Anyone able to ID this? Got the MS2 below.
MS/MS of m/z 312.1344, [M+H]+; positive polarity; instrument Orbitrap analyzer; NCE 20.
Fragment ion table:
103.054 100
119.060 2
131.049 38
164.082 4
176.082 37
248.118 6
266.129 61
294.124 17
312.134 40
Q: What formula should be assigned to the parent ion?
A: C17H18N3O3+
Q: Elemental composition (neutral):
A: C17H17N3O3
Q: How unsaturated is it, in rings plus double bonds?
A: 11
Q: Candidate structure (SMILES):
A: O=C(NCC(C(=O)O)c1ccccc1)c1ccnc(C2CC2)n1
